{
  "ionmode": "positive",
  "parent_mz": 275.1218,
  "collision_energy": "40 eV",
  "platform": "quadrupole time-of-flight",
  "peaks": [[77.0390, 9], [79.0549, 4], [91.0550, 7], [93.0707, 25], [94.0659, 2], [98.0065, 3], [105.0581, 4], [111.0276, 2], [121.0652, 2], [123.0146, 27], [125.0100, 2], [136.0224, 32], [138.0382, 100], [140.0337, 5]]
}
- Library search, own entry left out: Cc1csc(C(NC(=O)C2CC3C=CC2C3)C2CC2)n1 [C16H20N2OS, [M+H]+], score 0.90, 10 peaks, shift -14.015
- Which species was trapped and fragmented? [M+H]+
- Formula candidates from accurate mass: C15H18N2OS (+2.0 ppm), C10H13F3N6 (-3.1 ppm), C12H16F6 (-4.0 ppm); 27 CHNOPSFCl formulas within 10 ppm
- Determine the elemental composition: C15H18N2OS
- Structure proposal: C1C2C=CC(C2)C1C(=O)NC(c1nccs1)C1CC1
